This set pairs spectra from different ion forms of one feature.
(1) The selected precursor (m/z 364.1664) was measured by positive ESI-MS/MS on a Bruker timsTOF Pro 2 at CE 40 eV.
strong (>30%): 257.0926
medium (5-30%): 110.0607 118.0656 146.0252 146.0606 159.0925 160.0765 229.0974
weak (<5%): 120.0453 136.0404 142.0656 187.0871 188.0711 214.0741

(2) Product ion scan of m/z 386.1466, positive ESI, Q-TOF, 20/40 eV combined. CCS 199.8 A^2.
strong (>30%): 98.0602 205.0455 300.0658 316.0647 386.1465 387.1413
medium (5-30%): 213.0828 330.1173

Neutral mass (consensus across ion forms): 363.1591 from 364.1664 as [M+H]+, 363.1574 from 386.1466 as [M+Na]+
Which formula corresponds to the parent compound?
C21H21N3O3
Major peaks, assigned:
from the [M+H]+ precursor, 257.0926 C14H13N2O3+; 146.0606 C9H8NO+; 146.0252 C8H4NO2+; 118.0656 C8H8N+; 110.0607 C6H8NO+
Structure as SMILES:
Cc1cccc(NC(=O)c2cccc(NC(=O)Cc3c(C)noc3C)c2)c1
